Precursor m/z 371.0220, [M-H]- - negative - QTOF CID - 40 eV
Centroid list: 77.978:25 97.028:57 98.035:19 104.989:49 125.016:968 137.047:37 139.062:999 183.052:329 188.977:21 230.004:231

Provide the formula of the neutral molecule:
C13H13ClN4O5S
Canonical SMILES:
O=C(O)C1Cn2c(n[nH]c2=O)CN1S(=O)(=O)Cc1ccccc1Cl
Name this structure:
7-[(2-chlorophenyl)methanesulfonyl]-3-oxo-2H,3H,5H,6H,7H,8H-[1,2,4]triazolo[4,3-a]pyrazine-6-carboxylic acid
